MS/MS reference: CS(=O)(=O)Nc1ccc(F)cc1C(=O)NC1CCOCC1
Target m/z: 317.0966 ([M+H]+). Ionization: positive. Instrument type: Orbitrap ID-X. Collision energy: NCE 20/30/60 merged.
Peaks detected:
Dominant, above 30% of base peak at m/z 102.091 [C5H12NO+], 122.040 [C7H5FN+], 123.048, 138.035 [C7H5FNO+], 155.038, 216.012 [C8H7FNO3S+], 238.111 [C12H15FN2O2+], 317.094.
Intermediate, 5-30% at m/z 67.054 [C5H7+], 85.065 [C5H9O+], 100.075 [C5H10NO+], 152.050 [C8H7FNO+], 154.053, 220.101, 234.023, 245.039 [C9H10FN2O3S+].
